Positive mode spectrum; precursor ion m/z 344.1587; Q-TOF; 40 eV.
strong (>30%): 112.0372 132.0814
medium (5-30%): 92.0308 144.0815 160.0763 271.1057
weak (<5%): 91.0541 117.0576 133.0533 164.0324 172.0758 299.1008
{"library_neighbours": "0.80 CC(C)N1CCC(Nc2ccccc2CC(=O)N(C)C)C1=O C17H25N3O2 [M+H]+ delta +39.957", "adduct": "[M+H]+", "formula": "C16H20F3N3O2", "fragments": "271.1057 C13H14F3N2O+, 112.0372 C3H5F3N+, 92.0308 C3H4F2N+", "smiles": "CN(C)C(=O)Cc1ccccc1NC1CCN(CC(F)(F)F)C1=O"}
